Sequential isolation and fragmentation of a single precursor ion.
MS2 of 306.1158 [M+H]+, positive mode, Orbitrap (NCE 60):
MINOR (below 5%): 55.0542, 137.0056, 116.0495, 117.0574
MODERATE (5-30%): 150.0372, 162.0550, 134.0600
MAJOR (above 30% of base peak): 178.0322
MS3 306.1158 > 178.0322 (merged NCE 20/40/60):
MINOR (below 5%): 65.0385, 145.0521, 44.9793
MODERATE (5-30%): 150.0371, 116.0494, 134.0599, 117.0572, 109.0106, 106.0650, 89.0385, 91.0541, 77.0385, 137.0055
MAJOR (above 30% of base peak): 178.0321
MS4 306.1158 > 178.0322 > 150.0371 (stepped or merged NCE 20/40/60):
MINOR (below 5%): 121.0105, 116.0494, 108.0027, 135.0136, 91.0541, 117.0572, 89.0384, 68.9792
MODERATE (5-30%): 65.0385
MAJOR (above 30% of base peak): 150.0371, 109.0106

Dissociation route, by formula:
C16H20NO3S+ -(C7H12O2)-> C9H8NOS+ -(CO)-> C8H8NS+
Assigned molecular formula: C16H19NO3S. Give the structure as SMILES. C1CCCC([S+]([O-])c2c(O)c3ccccc3n(C)c2=O)C1.
